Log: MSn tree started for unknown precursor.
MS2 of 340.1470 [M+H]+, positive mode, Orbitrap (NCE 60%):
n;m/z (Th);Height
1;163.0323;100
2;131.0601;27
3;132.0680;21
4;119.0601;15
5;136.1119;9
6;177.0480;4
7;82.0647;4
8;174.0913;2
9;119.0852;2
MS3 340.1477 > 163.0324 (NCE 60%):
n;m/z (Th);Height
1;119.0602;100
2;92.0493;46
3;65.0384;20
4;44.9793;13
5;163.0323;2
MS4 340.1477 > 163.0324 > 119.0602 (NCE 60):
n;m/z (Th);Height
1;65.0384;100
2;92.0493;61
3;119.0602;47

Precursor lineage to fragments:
C19H22N3OS+ -(C11H15NO)-> C8H7N2S+ -(CS)-> C7H7N2+
{"formula": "C19H21N3OS", "smiles": "Cc1cc(C)c(NC(=O)CSCc2nc3ccccc3[nH]2)c(C)c1"}
